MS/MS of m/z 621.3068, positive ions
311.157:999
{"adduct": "[2M+H]+", "neutral_mass": "310.1493", "formula": "C16H20F2N2O2", "instrument": "Bruker timsTOF Pro 2", "collision_energy": "20 eV", "ccs": "256.2"}
